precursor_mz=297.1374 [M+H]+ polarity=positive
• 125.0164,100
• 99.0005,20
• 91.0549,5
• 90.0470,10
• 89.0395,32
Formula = C15H21ClN2O2
Fragments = 125.0164 C7H6Cl+; 99.0005 C5H4Cl+; 91.0549 C7H7+; 90.0470 C7H6+; 89.0395 C7H5+
Diagnostic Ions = 125.0164 = chlorobenzyl; 91.0549 = benzyl/tropylium
Smiles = COc1cccc(Cl)c1CNC1CCN(C(C)=O)CC1
Name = 1-(4-{[(2-chloro-6-methoxyphenyl)methyl]amino}piperidin-1-yl)ethan-1-one
Instrument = Bruker timsTOF Pro 2
Collision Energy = 60 eV
Ccs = 165.6
